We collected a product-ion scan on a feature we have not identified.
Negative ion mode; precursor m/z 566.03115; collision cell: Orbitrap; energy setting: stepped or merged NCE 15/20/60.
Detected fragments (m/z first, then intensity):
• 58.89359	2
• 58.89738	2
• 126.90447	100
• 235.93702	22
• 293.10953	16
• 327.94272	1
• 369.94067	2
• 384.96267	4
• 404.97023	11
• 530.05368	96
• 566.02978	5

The [M+Cl]- assignment implies a neutral mass of 566.03115 - 34.9694 = 531.0617 Da.
Allowing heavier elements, C21H21F3IN3O2 fits at -2.5 ppm (RDBE 11).
Which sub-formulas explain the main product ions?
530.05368 C21H20F3IN3O2-, loss of hydrogen chloride (ClH)
235.93702 C6H4FIN-, loss of C15H17ClF2N2O2
126.90447 I-, loss of C21H21ClF3N3O2; iodide
Here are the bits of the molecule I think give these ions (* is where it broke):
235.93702 *Nc1ccc(I)cc1F
Our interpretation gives Cobimetinib (C21H21F3IN3O2): O=C(c1ccc(F)c(F)c1Nc1ccc(I)cc1F)N1CC(O)(C2CCCCN2)C1
